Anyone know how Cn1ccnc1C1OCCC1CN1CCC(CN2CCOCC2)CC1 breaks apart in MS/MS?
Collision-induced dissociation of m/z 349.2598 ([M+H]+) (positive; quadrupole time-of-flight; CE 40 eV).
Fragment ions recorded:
110.0969 51 C7H12N+
111.0549 3 C5H7N2O+
112.1123 32 C7H14N+
135.0916 6 C8H11N2+
147.0914 5 C9H11N2+
165.1030 100 C9H13N2O+
168.1376 3 C10H18NO+
262.1921 46 C15H24N3O+
349.2594 4 C19H33N4O2+
CCS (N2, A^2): 188.8
